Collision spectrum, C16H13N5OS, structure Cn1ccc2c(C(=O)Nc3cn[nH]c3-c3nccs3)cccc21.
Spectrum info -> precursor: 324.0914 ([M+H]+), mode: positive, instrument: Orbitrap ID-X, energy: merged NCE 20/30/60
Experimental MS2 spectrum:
103.0538: 78 | 130.0648: 152 | 148.0753: 347 | 158.0599: 999
